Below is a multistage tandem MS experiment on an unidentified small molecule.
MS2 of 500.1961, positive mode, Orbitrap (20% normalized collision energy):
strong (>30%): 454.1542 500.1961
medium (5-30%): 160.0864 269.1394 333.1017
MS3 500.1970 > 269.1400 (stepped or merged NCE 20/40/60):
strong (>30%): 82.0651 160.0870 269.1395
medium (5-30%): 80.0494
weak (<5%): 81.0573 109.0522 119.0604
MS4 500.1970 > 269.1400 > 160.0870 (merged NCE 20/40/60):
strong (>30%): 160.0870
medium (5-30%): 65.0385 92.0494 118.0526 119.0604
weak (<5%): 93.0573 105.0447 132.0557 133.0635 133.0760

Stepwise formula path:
C24H30N5O5S+ -(C9H13NO4S)-> C15H17N4O+ -(C6H7NO)-> C9H10N3+
Adduct: [M+H]+
Formula: C24H29N5O5S
Class: Organoheterocyclic compounds > Benzimidazoles
Smiles: CCOC(=O)c1c(C)[nH]c(C)c1S(=O)(=O)N1CCC(C(=O)N2CCn3c2nc2ccccc23)CC1
